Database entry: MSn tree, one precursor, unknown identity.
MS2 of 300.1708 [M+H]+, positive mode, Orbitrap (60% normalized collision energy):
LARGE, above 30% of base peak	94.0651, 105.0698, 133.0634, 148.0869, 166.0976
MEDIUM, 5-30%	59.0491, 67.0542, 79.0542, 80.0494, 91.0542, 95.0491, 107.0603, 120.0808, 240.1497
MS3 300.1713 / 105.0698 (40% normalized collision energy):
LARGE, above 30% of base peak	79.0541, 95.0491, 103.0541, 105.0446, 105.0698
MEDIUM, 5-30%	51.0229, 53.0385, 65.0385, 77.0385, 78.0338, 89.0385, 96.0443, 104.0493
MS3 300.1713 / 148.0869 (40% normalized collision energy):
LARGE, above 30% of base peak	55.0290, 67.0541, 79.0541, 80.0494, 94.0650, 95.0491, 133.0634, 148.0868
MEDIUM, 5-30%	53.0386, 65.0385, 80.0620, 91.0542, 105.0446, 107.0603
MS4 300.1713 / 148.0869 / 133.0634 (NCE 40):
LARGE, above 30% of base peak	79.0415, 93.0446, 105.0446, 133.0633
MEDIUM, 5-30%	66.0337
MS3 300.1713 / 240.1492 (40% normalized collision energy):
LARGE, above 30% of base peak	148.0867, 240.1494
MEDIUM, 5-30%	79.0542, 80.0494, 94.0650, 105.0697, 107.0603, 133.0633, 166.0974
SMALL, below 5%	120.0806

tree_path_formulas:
C17H22N3O2+, minus C9H13N3O2 gives C8H9+
C17H22N3O2+, minus C9H12O2 gives C8H10N3+, minus CH3 gives C7H7N3+
C17H22N3O2+, minus C2H4O2 gives C15H18N3+
- Formula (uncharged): C17H21N3O2
- Report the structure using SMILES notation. COC(=O)C1CCc2nnc(Cc3ccccc3C)n2CC1
